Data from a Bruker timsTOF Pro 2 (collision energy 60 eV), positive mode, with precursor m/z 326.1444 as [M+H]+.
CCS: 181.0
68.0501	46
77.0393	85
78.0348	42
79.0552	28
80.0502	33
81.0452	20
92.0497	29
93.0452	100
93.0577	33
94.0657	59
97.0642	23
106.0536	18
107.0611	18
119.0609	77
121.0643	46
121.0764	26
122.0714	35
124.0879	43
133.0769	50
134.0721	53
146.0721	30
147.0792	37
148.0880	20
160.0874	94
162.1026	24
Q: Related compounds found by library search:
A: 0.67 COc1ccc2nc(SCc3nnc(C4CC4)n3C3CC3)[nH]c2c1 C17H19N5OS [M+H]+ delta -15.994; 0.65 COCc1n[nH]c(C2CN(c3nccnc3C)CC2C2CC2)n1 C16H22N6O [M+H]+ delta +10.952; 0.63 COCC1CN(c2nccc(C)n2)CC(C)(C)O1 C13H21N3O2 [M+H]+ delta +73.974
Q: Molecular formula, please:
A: C17H19N5S
Q: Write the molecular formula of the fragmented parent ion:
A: C17H20N5S+
Q: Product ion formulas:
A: 160.0874 C9H10N3+; 93.0452 C5H5N2+; 77.0393 C6H5+
Q: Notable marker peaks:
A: 77.0393 = phenyl
Q: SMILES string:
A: Cc1ccc2[nH]c(SCc3nnc(C4CC4)n3C3CC3)nc2c1
